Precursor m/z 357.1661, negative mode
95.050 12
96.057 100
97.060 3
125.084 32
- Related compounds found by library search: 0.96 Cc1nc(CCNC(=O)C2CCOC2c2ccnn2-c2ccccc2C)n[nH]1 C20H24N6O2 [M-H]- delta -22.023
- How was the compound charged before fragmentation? [M-H]-
- Based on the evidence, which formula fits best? C15H21F3N6O
- Annotate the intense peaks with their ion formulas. 125.084 C5H9N4-
- What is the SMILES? Cc1nc(CCNC(=O)C(C)c2c(C)nn(CC(F)(F)F)c2C)n[nH]1
- Instrument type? Bruker timsTOF Pro 2
- Energy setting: 60 eV
- CCS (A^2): 177.2
